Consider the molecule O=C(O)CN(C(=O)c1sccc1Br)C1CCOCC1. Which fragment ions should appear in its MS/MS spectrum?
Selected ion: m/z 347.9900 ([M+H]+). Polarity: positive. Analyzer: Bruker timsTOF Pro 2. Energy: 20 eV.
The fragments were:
m/z;Int.;ion
188.9001;100;C5H2BrOS+
263.9327;26;C7H7BrNO3S+
114.0932;7;C6H12NO+
85.0645;4;C5H9O+
